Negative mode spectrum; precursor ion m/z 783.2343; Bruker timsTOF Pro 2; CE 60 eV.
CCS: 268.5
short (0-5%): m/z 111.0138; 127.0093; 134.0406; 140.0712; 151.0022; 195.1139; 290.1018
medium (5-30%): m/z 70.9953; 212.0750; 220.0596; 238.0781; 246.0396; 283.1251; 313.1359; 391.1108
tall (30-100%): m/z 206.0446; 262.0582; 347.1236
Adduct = [2M-H]-
Neutral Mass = 392.1206
Formula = C19H21FN2O4S
Fragments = 347.1236 C18H20FN2O2S-; 246.0396 C13H9FNOS-; 206.0446 C11H9FNS-
Smiles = C1(N(CC(=O)O)C(=O)c2sc(Cc3ccc(F)cc3)nc2C)CCOCC1
